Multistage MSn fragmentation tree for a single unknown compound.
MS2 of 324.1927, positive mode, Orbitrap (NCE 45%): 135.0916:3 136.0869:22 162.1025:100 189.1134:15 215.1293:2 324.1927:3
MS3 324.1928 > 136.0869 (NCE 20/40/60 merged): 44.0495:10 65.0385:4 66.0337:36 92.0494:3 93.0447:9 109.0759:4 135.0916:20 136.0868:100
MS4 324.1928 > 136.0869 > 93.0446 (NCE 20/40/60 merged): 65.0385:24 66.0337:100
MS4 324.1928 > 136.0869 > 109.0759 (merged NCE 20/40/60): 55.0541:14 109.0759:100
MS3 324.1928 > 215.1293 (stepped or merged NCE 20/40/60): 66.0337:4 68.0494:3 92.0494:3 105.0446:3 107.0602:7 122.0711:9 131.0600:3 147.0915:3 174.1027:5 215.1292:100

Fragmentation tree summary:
C17H22N7+ -(C10H12N4)-> C7H10N3+ -(C2H5N)-> C5H5N2+
C17H22N7+ -(C10H12N4)-> C7H10N3+ -(CHN)-> C6H9N2+
C17H22N7+ -(C5H7N3)-> C12H15N4+
1. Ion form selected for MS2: [M+H]+
2. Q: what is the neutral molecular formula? C17H21N7
3. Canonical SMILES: Cc1cc(N2CCN(c3ncncc3C)CC2)n2nc(C)cc2n1
